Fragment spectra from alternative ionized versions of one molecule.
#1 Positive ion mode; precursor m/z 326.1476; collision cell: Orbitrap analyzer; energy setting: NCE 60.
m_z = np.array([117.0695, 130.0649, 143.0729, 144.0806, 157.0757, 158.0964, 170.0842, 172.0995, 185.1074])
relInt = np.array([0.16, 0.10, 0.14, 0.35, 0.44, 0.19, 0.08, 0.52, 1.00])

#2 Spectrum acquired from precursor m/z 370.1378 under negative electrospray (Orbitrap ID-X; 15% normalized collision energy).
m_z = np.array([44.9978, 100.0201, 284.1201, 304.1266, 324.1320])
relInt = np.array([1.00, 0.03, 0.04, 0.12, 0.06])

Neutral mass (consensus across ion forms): 325.1403 from 326.1476 as [M+H]+, 325.1396 from 370.1378 as [M+HCOO]-
FORMULA	C16H18F3N3O
FRAGMENTS	from the [M+H]+ precursor, 185.1074 C12H13N2+, 172.0995 C11H12N2+, 158.0964 C11H12N+, 157.0757 C10H9N2+, 144.0806 C10H10N+
SMILES	FC(F)(F)CCC(=O)NCCc1ccc(-c2ccnn2C)cc1
